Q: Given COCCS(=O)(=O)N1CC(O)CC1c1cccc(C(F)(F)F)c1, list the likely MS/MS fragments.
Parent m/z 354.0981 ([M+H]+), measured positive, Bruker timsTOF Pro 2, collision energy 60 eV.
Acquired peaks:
68.050   91 [C4H6N+]
117.069   101 [C9H9+]
127.055   79
128.063   160
143.073   524 [C10H9N+]
144.081   410 [C10H10N+]
146.050   53
146.054   47
157.046   49
159.042   78 [C8H6F3+]
165.050   57 [C10H7F2+]
172.056   173
177.051   227 [C11H7F2+]
178.043   42
178.049   49
183.061   39
192.063   313
196.050   326 [C11H7F3+]
198.055   134
212.068   1000 [C11H9F3N+]
